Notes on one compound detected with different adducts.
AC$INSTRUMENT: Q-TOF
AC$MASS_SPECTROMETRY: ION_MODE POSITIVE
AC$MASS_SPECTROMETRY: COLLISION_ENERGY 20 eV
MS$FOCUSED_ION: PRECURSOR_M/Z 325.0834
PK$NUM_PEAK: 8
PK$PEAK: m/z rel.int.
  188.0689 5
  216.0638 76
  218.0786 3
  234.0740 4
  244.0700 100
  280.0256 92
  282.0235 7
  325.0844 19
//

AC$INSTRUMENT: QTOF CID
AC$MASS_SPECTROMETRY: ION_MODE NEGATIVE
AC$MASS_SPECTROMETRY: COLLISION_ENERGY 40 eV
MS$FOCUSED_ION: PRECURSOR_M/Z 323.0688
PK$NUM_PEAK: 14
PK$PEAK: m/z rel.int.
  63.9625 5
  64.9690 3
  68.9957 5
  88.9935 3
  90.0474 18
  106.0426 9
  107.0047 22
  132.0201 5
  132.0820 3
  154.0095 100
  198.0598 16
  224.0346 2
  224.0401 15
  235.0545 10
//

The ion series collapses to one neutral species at 324.0761 from 325.0834 as [M+H]+; 324.0761 from 323.0688 as [M-H]-.
- Give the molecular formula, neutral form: C12H15F3N2O3S
- Give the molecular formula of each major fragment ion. from the [M+H]+ precursor, 280.0256 C10H9F3NO3S+; 218.0786 C10H11F3NO+; 216.0638 C10H9F3NO+; 188.0689 C9H9F3N+
- Structure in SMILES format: CCNS(=O)(=O)c1ccc(CC(=O)NCC(F)(F)F)cc1
- What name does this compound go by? 2-[4-(ethylsulfamoyl)phenyl]-N-(2,2,2-trifluoroethyl)acetamide
